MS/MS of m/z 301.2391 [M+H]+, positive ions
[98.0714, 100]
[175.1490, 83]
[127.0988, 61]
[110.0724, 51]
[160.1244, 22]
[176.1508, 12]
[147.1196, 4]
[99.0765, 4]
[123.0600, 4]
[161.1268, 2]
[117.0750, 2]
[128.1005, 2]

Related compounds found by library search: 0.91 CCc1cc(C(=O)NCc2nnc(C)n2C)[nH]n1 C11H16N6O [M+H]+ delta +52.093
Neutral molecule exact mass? 300.2314
What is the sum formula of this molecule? C18H28N4
Which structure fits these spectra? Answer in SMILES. Cc1nnc(CNC(C)(C)c2ccc(C(C)(C)C)cc2)n1C
MS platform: Bruker timsTOF Pro 2
Collision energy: 40 eV
CCS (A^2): 172.7
